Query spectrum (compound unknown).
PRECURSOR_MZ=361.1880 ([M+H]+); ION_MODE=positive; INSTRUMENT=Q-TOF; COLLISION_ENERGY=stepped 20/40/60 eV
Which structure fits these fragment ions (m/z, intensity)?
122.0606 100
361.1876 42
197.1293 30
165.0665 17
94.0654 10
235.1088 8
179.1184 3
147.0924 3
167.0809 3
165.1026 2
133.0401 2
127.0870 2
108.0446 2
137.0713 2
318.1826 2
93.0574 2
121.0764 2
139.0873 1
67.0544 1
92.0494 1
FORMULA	C18H24N4O4
SMILES	COCCn1cc(C2OCCC2C(=O)NCc2ccc(OC)nc2)cn1
